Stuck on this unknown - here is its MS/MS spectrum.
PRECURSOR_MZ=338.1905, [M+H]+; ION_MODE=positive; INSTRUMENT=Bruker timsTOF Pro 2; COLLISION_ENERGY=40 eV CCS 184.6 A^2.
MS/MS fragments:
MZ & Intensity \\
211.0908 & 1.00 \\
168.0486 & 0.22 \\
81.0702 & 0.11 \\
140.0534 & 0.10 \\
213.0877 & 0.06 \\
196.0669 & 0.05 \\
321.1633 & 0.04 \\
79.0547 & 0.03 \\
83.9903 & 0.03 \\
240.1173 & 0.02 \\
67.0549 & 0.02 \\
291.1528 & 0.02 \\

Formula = C17H27N3O2S
Smiles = CC(C)(C)c1ncc(C(=O)N2CCNCCC23CCOCC3)s1
